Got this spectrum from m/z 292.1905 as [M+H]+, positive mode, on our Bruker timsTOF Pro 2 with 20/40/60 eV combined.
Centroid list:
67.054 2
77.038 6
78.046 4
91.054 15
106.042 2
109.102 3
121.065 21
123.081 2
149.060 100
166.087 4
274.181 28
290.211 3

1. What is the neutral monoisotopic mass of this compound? 291.1834
2. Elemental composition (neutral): C17H25NO3
3. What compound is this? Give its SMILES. COc1ccc(C(=O)NCC2(O)CCCCCC2)c(C)c1
